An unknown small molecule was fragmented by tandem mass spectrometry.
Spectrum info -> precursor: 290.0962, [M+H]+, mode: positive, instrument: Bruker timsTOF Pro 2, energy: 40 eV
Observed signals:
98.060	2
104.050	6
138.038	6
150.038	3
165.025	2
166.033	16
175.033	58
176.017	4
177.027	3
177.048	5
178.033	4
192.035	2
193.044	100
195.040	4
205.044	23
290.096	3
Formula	C14H15N3O2S
Smiles	C=CCNC(=O)COc1ncnc2sc3c(c12)CCC3
